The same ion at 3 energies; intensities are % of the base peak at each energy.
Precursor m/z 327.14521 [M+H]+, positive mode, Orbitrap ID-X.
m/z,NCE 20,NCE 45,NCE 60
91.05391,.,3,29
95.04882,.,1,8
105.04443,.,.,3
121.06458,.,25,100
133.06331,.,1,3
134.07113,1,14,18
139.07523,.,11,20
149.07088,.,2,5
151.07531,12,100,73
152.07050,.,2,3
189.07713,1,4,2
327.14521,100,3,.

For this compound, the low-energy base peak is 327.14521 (C17H19N4O3+) and the high-energy base peak is 121.06458 (C8H9O+).
1. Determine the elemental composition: C17H18N4O3
2. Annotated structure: COc1ccc(CNC(=O)c2ccc3nc(C)cn3n2)c(OC)c1
